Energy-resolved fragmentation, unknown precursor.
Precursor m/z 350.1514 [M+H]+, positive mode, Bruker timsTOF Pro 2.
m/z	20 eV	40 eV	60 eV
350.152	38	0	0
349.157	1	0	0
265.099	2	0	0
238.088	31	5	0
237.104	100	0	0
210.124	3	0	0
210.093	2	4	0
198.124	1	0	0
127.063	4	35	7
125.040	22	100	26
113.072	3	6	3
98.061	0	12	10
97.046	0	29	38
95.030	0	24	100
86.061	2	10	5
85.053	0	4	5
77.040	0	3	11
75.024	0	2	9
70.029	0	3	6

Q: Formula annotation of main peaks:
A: 238.088 C12H13FNO3+; 127.063 C6H9NO2+; 125.040 C7H6FO+; 98.061 C5H8NO+; 97.046 C6H6F+; 95.030 C6H4F+
Q: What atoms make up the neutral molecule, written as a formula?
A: C17H20FN3O4
Q: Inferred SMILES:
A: CC(C)c1nnc(C2COCCN2C(=O)COc2ccc(F)cc2)o1
